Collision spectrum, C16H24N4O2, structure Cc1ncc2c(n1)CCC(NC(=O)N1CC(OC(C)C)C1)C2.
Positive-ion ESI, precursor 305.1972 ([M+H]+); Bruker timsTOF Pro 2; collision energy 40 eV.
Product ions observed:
79.0547:5[C6H7+] 106.0655:8[C7H8N+] 145.0763:10[C9H9N2+] 147.0923:100[C9H11N2+] 190.0981:43[C10H12N3O+]
Collision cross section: 181.4
